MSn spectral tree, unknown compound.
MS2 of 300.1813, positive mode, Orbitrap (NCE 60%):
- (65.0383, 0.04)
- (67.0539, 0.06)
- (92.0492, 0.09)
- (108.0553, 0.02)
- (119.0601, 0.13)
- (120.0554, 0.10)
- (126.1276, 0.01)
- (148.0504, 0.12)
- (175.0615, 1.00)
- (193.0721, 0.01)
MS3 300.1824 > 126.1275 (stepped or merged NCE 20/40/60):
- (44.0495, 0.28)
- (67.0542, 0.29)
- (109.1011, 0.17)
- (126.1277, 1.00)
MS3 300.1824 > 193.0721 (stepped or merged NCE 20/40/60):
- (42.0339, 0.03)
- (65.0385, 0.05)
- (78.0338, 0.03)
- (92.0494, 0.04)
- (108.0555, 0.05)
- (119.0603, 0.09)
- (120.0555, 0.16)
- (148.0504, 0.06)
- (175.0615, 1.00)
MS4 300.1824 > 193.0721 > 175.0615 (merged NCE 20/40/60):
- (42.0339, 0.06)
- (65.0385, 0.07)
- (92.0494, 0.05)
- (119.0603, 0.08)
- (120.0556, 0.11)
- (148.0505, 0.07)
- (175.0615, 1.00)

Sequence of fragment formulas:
C16H22N5O+ -(C8H6N4O)-> C8H16N+
Question: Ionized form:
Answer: [M+H]+
Question: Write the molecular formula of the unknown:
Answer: C16H21N5O
Question: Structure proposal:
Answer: Cn1ccc(-c2[nH]ncc2C(=O)NC2CC23CCCCC3)n1
